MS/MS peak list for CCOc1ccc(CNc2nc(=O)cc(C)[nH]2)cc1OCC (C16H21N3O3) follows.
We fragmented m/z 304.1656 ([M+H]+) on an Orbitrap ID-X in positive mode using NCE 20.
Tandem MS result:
# m/z abundance Ion
138.0661 49 C6H8N3O+
151.0753 15 C9H11O2+
179.1067 100 C11H15O2+
304.1659 12 C16H22N3O3+
